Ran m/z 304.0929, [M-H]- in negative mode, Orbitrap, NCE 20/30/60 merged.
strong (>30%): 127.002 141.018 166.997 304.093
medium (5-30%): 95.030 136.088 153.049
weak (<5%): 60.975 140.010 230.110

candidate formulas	C15H16FN3OS (+1.2 ppm), C11H19ClF3NO3 (-1.2 ppm), C14H15N3O5 (-3.3 ppm), C10H11F4N7 (-3.4 ppm); 19 CHNOPSFCl formulas within 5 ppm
formula	C15H16FN3OS
fragments	166.997 C8H4FOS-; 141.018 C7H6FS-; 136.088 C7H10N3-; 127.002 C6H4FS-; 95.030 C6H4F-
smiles	c1(F)ccc(SCC(=O)Nc2c3c(nn2C)CCC3)cc1
